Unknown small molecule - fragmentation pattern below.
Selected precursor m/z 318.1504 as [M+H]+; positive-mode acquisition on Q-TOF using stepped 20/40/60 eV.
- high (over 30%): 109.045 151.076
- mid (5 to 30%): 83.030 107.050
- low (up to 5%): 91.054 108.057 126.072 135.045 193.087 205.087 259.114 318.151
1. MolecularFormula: C18H20FNO3
2. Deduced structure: COc1ccc(CCC(=O)NCc2ccc(F)cc2)cc1OC
